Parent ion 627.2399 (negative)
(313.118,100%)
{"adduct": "[2M-H]-", "neutral_mass": "314.1242", "formula": "C15H17F3N2O2", "instrument": "Bruker timsTOF Pro 2", "collision_energy": "20 eV", "ccs": "234.6"}
